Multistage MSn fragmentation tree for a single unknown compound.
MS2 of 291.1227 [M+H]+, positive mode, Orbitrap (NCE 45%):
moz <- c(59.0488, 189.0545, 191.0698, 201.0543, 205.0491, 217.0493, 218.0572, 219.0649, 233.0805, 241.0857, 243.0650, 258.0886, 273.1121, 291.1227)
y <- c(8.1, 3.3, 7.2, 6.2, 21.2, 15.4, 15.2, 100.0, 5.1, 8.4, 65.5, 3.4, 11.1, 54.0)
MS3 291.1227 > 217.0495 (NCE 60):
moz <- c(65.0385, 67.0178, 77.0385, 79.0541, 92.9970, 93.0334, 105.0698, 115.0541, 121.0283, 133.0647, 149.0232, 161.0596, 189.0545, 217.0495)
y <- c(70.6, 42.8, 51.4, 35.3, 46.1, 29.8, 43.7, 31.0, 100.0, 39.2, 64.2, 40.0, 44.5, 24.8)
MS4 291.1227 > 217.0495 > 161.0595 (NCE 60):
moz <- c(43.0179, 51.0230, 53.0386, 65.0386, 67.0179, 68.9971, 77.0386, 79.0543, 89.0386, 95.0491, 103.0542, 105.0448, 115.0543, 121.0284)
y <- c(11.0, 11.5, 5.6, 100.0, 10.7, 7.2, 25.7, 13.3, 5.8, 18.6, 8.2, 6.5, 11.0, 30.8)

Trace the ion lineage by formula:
C16H19O5+ -(C4H10O)-> C12H9O4+ -(C2O2)-> C10H9O2+
From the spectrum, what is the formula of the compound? C16H18O5. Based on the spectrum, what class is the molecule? Organoheterocyclic compounds > Benzopyrans. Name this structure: 5-O-Methylvisamminol. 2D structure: COc1c2c(cc3oc(C)cc(=O)c13)OC(C(C)(C)O)C2. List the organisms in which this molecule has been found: Saposhnikovia divaricata.
